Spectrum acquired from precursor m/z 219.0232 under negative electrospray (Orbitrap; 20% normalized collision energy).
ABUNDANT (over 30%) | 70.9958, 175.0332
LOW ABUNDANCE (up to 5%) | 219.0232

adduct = [M-H]-
neutral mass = 220.0306
candidate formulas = C10H8N2O2S (-0.8 ppm), C7H12ClF3S (+2.0 ppm), C5H9ClN6S (+3.1 ppm), C7H6F2N2O4 (+4.2 ppm); 12 CHNOPSFCl formulas within 5 ppm
formula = C10H8N2O2S
fragments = 175.0332 C9H7N2S-
rdbe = 8
smiles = Cc1nc(-c2ccccn2)sc1C(=O)O
